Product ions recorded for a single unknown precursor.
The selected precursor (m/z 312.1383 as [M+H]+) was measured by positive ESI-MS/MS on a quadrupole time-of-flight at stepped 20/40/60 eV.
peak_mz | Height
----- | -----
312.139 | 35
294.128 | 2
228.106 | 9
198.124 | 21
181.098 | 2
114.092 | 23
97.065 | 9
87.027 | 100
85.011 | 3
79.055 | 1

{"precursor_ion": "C14H22N3O3S+", "formula": "C14H21N3O3S", "rdbe": "6", "groups": "amide, thioether", "smiles": "Cc1noc(C(NC(=O)C2CCCS2)C2CCOCC2)n1"}
